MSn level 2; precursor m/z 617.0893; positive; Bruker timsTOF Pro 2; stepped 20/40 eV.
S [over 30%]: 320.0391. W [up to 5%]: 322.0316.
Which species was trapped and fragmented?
[2M+Na]+
Which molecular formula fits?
C13H15NO3S2
Identify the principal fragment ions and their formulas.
320.0391 C13H15NNaO3S2+
Total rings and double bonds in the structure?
7
